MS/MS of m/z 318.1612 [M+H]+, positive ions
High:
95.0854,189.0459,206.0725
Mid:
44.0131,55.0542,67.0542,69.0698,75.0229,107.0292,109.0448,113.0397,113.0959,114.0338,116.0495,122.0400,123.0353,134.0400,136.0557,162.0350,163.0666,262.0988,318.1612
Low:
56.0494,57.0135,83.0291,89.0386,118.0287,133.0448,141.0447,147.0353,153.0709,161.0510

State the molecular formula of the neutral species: C17H20FN3O2. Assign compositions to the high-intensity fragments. 206.0725 C10H9FN3O+, 189.0459 C10H6FN2O+, 163.0666 C9H8FN2+, 95.0854 C7H11+, 69.0698 C5H9+. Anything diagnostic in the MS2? 109.0448 = fluorobenzyl. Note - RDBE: 9. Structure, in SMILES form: CC1(C)CC(NC(=O)c2cnn(-c3ccccc3F)c2)CCO1. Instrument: Orbitrap ID-X, MSn scans merged into one pseudo-MS2. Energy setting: stepped or merged NCE 15/20/30/40/60.
